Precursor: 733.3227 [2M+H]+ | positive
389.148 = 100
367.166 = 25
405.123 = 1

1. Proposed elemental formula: C21H22N2O4
2. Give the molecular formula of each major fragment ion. 367.166 C21H23N2O4+
3. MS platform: Bruker timsTOF Pro 2
4. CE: 20 eV
5. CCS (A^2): 264.3
